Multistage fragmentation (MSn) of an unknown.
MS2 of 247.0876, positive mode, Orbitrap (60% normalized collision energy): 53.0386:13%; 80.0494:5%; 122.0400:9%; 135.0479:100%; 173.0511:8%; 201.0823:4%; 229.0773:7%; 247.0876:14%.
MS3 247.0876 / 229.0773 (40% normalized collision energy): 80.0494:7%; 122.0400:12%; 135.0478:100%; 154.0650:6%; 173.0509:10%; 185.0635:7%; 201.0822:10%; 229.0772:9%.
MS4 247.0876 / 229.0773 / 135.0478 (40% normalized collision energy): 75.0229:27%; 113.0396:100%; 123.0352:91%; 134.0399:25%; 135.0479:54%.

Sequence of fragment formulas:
C13H12FN2O2+, minus H2O gives C13H10FN2O+
1. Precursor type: [M+H]+
2. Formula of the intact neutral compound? C13H11FN2O2
3. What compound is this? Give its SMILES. c12c(c(C(=O)O)nn1-c1ccccc1F)CCC2
